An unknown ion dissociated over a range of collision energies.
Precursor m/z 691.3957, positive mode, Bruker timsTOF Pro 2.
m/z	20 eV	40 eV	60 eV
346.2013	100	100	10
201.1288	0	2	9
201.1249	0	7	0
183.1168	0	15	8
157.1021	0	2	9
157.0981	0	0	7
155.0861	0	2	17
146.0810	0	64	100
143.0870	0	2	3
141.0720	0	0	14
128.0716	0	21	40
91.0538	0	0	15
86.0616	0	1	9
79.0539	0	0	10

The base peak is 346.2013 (C20H28NO4+) when the collision energy is low and 146.0810 (C6H12NO3+) when it is high.
{"adduct": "[2M+H]+", "formula": "C20H27NO4", "smiles": "c1cccc(C2CCC(CC(=O)N3CCOC(CC(=O)O)C3)CC2)c1"}
